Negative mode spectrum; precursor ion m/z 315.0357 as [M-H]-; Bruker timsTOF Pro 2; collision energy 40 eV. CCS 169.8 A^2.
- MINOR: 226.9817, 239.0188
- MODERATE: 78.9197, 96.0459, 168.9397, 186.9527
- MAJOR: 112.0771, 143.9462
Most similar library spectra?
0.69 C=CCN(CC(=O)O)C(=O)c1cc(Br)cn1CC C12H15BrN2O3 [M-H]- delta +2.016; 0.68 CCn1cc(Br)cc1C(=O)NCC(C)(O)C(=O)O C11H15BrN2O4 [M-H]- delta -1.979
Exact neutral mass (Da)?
316.0423
Deduce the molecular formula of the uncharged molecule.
C12H17BrN2O3
Major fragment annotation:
186.9527 C5H4BrN2O-, 143.9462 C4H3BrN-, 112.0771 C6H10NO-, 96.0459 C5H6NO-, 78.9197 Br-
What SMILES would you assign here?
N(C(=O)c1cc(Br)c[nH]1)C(C)(C)CCC(=O)OC
